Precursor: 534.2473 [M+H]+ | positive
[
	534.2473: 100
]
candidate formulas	C30H30F3N5O (-0.4 ppm), C17H40N7O8PS (+0.7 ppm), C21H37Cl2N9O3 (+0.7 ppm), C23H41FN5O2PS2 (-4.3 ppm); 138 CHNOPSFCl formulas within 5 ppm
formula	C30H30F3N5O
precursor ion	C30H31F3N5O+
rdbe	17
instrument	Orbitrap ID-X
collision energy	NCE 20
